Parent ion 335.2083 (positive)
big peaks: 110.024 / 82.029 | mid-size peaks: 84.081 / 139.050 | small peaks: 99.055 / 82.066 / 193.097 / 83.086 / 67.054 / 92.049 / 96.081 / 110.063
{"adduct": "[M+H]+", "candidate_formulas": "C17H26N4O3 (+1.6 ppm), C15H23FN8 (-5.8 ppm), C10H23FN10O2 (+6.2 ppm), C14H30N4O3S (-8.5 ppm), C15H25F3N4O (+8.9 ppm); 21 CHNOPSFCl formulas within 10 ppm", "formula": "C17H26N4O3", "smiles": "Cc1cc(C(=O)N2CCC(NC(=O)NC3CCCCC3)CC2)on1", "name": "1-cyclohexyl-3-[1-(3-methyl-1,2-oxazole-5-carbonyl)piperidin-4-yl]urea", "instrument": "Bruker timsTOF Pro 2", "collision_energy": "60 eV", "ccs": "180.6"}
